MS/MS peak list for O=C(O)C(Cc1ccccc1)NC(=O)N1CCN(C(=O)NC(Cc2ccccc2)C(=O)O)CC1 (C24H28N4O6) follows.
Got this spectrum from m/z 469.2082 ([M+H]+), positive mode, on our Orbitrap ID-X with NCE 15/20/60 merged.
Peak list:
Intense, 30-100%: 87.091 [C4H11N2+] 318.050
Moderate, 5-30%: 70.065 [C4H8N+] 71.060 [C3H7N2+] 113.071 [C5H9N2O+] 120.081 [C8H10N+] 146.060 [C9H8NO+] 157.060 [C6H9N2O3+] 270.046 276.134 [C14H18N3O3+] 278.150 [C14H20N3O3+] 346.045 423.203 [C23H27N4O4+]
Faint, 0-5%: 124.076 131.081 [C5H11N2O2+] 232.145 [C13H18N3O+] 451.198 [C24H27N4O5+]
